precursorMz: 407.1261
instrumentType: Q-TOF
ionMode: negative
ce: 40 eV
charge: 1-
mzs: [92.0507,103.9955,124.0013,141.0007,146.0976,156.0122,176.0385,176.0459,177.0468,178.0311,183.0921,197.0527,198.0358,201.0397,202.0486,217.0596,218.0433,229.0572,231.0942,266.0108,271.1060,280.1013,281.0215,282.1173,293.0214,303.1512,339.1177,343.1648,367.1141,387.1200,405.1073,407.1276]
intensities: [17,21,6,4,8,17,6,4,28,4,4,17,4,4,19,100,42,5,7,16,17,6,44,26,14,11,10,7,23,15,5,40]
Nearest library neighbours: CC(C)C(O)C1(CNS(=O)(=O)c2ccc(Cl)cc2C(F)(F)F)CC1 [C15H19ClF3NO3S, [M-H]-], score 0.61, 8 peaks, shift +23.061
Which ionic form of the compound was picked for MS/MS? [M-H]-
Exact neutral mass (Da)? 408.1331
Formulas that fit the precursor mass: C17H23F3N2O4S (+0.8 ppm), C17H27Cl2FN4S (+4.0 ppm), C15H21ClN10S (-6.4 ppm), C27H20O4 (-6.8 ppm); 189 CHNOPSFCl formulas within 10 ppm
Determine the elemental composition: C17H23F3N2O4S
Canonical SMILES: CC(C)C(O)C1(CNS(=O)(=O)c2ccc(C(=O)NCC(F)(F)F)cc2)CC1
